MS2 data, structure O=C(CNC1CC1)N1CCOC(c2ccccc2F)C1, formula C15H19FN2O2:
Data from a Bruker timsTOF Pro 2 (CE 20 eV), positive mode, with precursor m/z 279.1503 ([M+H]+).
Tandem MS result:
strong (>30%): 279.151 [C15H20FN2O2+] 182.098 [C10H13FNO+]
medium (5-30%): 70.065 [C4H8N+] 194.098 [C11H13FNO+] 164.088 [C10H11FN+] 141.103 [C7H13N2O+] 261.140 [C15H18FN2O+] 180.083 [C10H11FNO+]
weak (<5%): 116.071 [C5H10NO2+] 72.081 [C4H10N+] 210.092 [C11H13FNO2+] 222.128
